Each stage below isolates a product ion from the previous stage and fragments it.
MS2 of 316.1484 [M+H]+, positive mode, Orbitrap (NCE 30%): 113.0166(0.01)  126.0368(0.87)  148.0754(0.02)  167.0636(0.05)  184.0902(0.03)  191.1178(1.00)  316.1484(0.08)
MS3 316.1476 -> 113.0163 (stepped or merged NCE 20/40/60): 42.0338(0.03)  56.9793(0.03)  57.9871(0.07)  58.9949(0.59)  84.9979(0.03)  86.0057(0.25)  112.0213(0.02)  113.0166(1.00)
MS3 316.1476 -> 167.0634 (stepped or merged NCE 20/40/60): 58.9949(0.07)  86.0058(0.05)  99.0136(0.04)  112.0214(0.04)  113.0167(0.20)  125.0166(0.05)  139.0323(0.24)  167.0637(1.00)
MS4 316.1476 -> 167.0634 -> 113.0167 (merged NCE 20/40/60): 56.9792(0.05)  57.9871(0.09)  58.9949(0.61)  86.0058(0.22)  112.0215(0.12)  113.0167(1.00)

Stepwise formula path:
C17H22N3OS+ -(C9H11NO)-> C8H11N2S+ -(C4H6)-> C4H5N2S+
{"formula": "C17H21N3OS", "smiles": "O=c1cccc2n1CC1CC2CN(Cc2sc(C)nc2C)C1"}
